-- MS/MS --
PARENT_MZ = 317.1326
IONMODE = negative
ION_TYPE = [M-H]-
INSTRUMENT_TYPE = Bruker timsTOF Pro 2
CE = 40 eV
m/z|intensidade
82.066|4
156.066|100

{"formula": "C14H20F2N2O4", "groups": "carboxylic acid, urea, pyrrolidine", "smiles": "CC1(CNC(=O)N2CC3COCC3(C(=O)O)C2)CC(F)(F)C1"}
